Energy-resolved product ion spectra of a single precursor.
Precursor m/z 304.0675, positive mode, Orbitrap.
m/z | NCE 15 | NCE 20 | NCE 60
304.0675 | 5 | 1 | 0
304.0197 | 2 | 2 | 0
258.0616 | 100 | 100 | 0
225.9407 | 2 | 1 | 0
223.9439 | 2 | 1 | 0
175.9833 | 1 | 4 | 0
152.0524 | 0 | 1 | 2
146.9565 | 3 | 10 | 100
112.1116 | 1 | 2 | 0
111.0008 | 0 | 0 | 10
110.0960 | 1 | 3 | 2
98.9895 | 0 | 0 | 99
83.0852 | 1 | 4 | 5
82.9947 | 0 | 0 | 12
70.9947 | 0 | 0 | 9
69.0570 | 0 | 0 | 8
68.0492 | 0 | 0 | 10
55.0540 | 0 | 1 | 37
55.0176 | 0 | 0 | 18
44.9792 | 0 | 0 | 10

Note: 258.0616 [C11H16NO2S2+] is the top peak at low CE, replaced by 146.9565 [C4H3O2S2+] once the energy is high.
Q: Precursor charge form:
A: [M+H]+
Q: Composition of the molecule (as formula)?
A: C12H17NO4S2
Q: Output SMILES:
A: CC(C)C1(C(=O)O)CCN(S(=O)(=O)c2cccs2)C1
Q: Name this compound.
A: 3-(propan-2-yl)-1-(thiophene-2-sulfonyl)pyrrolidine-3-carboxylic acid
